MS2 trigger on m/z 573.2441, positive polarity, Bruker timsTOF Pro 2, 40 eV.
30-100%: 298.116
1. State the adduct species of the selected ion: [2M+Na]+
2. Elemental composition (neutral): C14H17N3O3
3. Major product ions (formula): 298.116 C14H17N3NaO3+
4. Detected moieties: amide; phenol; benzene ring
5. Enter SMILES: Cc1nc(C(C)(C)NC(=O)c2ccc(C)c(O)c2)no1
